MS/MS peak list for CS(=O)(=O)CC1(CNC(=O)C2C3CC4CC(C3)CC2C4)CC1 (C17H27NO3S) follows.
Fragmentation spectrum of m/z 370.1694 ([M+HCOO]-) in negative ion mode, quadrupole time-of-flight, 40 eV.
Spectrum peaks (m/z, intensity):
63.9619=89[O2S-] 78.9860=1000[CH3O2S-] 324.1642=598[C17H26NO3S-]
CCS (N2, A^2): 188.3
